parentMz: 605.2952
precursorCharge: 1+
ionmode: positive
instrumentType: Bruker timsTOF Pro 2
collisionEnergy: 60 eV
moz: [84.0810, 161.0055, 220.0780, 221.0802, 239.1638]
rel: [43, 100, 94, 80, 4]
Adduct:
[2M+H]+
What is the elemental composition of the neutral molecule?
C17H22N2OS
Motif-indicating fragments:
84.0810 = tetrahydropyridinium (piperidine type)
Structure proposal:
CCCN(C(=O)c1ccc2sccc2c1)C1CCNCC1
